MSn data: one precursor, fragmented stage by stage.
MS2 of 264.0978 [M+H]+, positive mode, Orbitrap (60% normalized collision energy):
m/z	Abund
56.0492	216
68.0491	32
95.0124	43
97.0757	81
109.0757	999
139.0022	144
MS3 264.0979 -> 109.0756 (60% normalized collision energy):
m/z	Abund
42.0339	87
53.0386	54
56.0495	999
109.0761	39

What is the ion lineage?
C12H14N3O4+ -(C6H5NO4)-> C6H9N2+
{"formula": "C12H13N3O4", "smiles": "Cc1c(CNC(=O)c2ccc(C(=O)O)o2)cnn1C"}
